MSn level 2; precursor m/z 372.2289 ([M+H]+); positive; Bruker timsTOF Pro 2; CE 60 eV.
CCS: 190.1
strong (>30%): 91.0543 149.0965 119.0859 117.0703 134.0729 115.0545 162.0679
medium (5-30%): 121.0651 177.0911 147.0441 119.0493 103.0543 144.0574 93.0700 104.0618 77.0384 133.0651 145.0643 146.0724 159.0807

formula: C21H29N3O3
smiles: CCn1ccnc1C1OCCCC1NCc1cc(OC)cc2c1OC(C)C2
name: (2S,3S)-2-(1-ethyl-1H-imidazol-2-yl)-N-[(5-methoxy-2-methyl-2,3-dihydro-1-benzofuran-7-yl)methyl]oxan-3-amine
